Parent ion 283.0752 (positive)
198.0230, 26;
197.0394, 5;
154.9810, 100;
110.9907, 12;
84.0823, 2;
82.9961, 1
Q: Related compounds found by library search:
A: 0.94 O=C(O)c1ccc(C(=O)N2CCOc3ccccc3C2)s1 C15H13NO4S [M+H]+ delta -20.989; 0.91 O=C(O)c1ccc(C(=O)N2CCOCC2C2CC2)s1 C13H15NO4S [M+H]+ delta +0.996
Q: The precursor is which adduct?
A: [M+H]+
Q: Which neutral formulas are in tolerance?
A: C20H10O2 (-0.6 ppm), C11H12FN4O2P (-0.9 ppm), C12H14N2O4S (+1.8 ppm), C11H19ClO4S (-4.7 ppm), C14H15ClO4 (+7.2 ppm); 45 CHNOPSFCl formulas within 10 ppm
Q: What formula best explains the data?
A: C12H14N2O4S
Q: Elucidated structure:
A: C1(=O)NCCN(C(=O)c2ccc(C(=O)O)s2)C1(C)C
Q: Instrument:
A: Bruker timsTOF Pro 2
Q: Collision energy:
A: 40 eV
Q: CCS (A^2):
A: 161.0
